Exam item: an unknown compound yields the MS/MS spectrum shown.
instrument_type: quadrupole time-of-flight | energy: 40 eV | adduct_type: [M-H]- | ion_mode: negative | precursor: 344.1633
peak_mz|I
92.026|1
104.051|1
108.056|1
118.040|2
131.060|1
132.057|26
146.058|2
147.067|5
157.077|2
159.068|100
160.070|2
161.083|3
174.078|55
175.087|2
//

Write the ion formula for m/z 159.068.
C8H7N4-
Loss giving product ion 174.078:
C11H10N2
Anyone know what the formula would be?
C19H19N7
What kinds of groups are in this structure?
aniline nitrogen, benzene ring, imidazole
What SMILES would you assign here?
c1cn(Cc2ccc(CNc3ccc4nnc(C5CC5)n4n3)cc2)cn1
